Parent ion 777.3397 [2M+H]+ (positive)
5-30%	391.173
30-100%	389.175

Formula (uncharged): C20H25ClN4O2
MS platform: Bruker timsTOF Pro 2
Collision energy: 40 eV
Collision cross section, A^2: 273.3
